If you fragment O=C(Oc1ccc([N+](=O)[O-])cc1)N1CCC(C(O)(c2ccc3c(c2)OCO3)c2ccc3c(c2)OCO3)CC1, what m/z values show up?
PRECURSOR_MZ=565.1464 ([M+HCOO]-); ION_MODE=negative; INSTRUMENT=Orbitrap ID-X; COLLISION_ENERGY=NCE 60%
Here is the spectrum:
# peak_mz, Rel. Int., label
44.9978, 65, CHO2-
108.0214, 10, C6H4O2-
138.0192, 100, C6H4NO3-
